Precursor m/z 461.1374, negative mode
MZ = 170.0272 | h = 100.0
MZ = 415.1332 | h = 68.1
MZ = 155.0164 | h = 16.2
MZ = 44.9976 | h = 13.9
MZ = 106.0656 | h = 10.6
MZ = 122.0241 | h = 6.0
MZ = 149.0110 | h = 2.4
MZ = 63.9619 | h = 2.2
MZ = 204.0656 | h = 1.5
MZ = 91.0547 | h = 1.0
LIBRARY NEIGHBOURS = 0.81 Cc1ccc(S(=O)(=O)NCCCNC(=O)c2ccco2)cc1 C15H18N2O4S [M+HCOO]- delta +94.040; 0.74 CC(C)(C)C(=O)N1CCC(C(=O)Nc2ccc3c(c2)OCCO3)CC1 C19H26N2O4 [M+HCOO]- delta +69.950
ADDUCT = [M+HCOO]-
FORMULA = C21H24N2O5S
GROUPS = amide; sulfonamide; benzene ring; piperidine
SMILES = Cc1ccc(S(=O)(=O)N2CCC(C(=O)Nc3ccc4c(c3)OCCO4)CC2)cc1
INSTRUMENT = Orbitrap ID-X, MSn scans merged into one pseudo-MS2
COLLISION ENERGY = merged NCE 15/20/40/60
